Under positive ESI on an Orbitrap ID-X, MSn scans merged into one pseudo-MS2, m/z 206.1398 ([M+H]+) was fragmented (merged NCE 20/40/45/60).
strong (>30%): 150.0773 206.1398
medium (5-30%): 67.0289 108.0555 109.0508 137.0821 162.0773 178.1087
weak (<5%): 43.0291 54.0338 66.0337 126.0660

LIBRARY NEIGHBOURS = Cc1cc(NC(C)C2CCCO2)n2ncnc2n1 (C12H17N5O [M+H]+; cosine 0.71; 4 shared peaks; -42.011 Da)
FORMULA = C10H15N5
FRAGMENTS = 178.1087 C8H12N5+, 162.0773 C7H8N5+, 150.0773 C6H8N5+
SMILES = C(C)N(CC)c1cc(C)nc2ncnn12
NAME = trapidil
